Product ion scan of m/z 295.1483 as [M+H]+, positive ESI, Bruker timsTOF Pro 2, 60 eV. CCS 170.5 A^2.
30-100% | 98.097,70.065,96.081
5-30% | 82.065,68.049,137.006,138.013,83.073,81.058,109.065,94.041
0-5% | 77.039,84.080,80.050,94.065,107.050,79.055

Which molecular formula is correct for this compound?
C15H22N2O2S
What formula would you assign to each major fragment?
98.097 C6H12N+; 96.081 C6H10N+; 82.065 C5H8N+; 70.065 C4H8N+; 68.049 C4H6N+
What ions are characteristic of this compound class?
77.039 = phenyl
Identify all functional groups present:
amide, methoxy, tertiary amine, thioether, benzene ring, piperidine
Resolved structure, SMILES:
COc1cccc(SCC(=O)NC2CCCN(C)C2)c1
Molecule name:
2-[(3-methoxyphenyl)sulfanyl]-N-(1-methylpiperidin-3-yl)acetamide
